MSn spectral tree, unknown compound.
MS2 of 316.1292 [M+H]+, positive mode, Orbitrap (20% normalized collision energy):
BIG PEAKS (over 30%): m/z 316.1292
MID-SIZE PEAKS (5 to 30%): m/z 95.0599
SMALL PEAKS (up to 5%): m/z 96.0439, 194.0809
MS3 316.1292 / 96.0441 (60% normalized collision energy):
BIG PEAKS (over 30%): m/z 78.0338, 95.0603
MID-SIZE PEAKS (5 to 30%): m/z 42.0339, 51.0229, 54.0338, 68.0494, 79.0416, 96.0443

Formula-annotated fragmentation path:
C16H18N3O4+, minus C11H12N2O3 gives C5H6NO+
1. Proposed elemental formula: C16H17N3O4
2. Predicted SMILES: CC(C(=O)Nc1ccncc1)N1C(=O)C2C3CCC(O3)C2C1=O
